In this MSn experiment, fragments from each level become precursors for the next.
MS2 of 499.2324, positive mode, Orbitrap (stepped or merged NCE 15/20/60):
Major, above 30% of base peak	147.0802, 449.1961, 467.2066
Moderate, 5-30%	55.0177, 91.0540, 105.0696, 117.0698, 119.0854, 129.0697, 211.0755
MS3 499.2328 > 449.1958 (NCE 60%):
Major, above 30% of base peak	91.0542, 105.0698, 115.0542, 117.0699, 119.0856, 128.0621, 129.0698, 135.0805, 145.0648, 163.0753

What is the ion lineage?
C28H35O8+ -(CH6O2)-> C27H29O6+
Selected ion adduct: [M+H]+. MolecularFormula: C28H34O8. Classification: Triterpenoids. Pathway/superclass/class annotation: Terpenoids; Triterpenoids. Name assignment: Deacetylnimbin. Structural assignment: COC(=O)CC1C2(C)C3=C(C)C(c4ccoc4)CC3OC2C(O)C2C(C)(C(=O)OC)C=CC(=O)C21C. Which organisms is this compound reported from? Azadirachta indica.
